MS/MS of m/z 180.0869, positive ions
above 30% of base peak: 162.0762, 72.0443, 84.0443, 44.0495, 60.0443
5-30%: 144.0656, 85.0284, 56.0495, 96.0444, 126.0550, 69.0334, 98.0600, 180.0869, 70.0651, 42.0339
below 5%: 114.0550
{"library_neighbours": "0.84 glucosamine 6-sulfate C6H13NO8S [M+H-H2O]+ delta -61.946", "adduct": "[M+H]+", "formula": "C6H13NO5", "fragments": "162.0762 C6H12NO4+, 144.0656 C6H10NO3+, 85.0284 C4H5O2+, 84.0443 C4H6NO+, 72.0443 C3H6NO+, 60.0443 C2H6NO+, 56.0495 C3H6N+, 44.0495 C2H6N+", "np_class": "Carbohydrates; Aminosugars and aminoglycosides; Aminosugars", "smiles": "O=CC(N)C(O)C(O)C(O)CO", "reported_from": "Escherichia coli", "instrument": "Orbitrap ID-X, MSn scans merged into one pseudo-MS2", "collision_energy": "stepped or merged NCE 15/20/40/60"}
